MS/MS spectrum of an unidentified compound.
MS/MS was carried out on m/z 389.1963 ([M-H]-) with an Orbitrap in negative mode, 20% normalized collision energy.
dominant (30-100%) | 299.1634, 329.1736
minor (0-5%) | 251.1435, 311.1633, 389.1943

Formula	C22H30O6
Smiles	CC(=O)OC1C=C(C(=O)O)C2(CO)CCC(C)C(C)(CCc3ccoc3)C2C1
